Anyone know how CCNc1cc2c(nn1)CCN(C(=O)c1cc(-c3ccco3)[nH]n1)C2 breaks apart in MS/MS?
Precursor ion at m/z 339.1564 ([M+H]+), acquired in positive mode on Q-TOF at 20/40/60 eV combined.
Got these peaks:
STRONG, above 30% of base peak at m/z 339.157.
MEDIUM, 5-30% at m/z 149.083 / 161.036 / 163.098 / 177.114 / 178.122.
WEAK, below 5% at m/z 122.072 / 162.103.
CCS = 189.1
